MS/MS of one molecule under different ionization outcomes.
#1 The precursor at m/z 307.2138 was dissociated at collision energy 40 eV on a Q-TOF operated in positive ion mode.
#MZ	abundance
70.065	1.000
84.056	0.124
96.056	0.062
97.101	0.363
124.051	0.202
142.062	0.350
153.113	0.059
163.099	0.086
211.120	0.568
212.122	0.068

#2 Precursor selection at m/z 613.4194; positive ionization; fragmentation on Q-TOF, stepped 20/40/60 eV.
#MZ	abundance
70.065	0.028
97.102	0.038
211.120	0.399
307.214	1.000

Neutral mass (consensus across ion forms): 306.2065 from 307.2138 as [M+H]+; 306.2061 from 613.4194 as [2M+H]+
1. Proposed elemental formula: C16H26N4O2
2. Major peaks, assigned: from the [2M+H]+ precursor, 307.214 C16H27N4O2+; 211.120 C9H15N4O2+; 97.102 C7H13+
3. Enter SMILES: CC1CCCCC1OCC(=O)Nc1ccn(C2CCNC2)n1
